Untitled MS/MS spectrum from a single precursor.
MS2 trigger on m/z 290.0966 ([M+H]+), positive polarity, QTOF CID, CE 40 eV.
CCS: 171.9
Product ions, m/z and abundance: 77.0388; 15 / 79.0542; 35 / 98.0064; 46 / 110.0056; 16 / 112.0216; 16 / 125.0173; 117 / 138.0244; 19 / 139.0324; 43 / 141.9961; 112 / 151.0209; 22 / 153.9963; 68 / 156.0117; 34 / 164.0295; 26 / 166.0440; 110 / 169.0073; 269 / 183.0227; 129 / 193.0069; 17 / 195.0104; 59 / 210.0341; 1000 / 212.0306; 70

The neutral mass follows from [M+H]+ as 290.0966 - 1.0073 = 289.0893 Da.
Within 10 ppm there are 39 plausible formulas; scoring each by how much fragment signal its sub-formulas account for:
C11H16FN3O3S -1.1 ppm, 99%
C6H17ClFN7OS +1.9 ppm, 89%
C14H15N3O2S +2.9 ppm, 100%
C13H17ClFNO3 +4.2 ppm, 82%
C9H21FNO4PS -6.8 ppm, 75%
Coverage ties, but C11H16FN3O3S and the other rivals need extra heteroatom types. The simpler C14H15N3O2S is right (+2.9 ppm; RDBE 9).
Diagnostic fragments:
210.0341 C8H8N3O2S+, loss of C6H8
195.0104 C7H5N3O2S+, loss of C7H11
166.0440 C7H8N3S+, loss of C7H8O2
79.0542 C6H7+, loss of C8H9N3O2S
Confirmed: Cn1cc(-c2ncc(C(=O)OC3(C4CC4)CC3)s2)cn1 (C14H15N3O2S).
